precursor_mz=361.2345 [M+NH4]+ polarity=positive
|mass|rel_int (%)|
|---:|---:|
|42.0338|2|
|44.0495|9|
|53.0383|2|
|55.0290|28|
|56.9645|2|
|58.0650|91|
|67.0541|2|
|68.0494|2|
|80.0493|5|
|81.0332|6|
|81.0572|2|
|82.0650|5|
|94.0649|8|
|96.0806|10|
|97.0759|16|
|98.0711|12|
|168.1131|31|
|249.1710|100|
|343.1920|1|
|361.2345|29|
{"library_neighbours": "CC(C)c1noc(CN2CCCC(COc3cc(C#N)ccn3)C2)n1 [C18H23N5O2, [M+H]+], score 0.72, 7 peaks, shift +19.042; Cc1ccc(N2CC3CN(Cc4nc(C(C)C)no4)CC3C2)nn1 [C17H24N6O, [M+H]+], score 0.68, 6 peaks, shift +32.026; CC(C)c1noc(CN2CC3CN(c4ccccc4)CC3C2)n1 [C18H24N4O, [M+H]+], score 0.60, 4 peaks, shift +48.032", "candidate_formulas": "C14H30FNO7 (+0.1 ppm), C18H25N5O2 (-0.4 ppm), C12H31Cl2N7 (-3.3 ppm), C15H26FN5O3 (-3.8 ppm); 14 CHNOPSFCl formulas within 5 ppm", "formula": "C18H25N5O2", "fragments": "249.1710 C13H21N4O+, 97.0759 C5H9N2+, 96.0806 C6H10N+, 94.0649 C6H8N+, 82.0650 C5H8N+, 81.0332 C5H5O+, 58.0650 C3H8N+, 44.0495 C2H6N+", "smiles": "c1c(N2CCCN(C(=O)OC(C)(C)C)CC2)n[nH]c1-c1ccncc1", "instrument": "Orbitrap ID-X, MSn scans merged into one pseudo-MS2", "collision_energy": "merged NCE 20/30/40/60"}
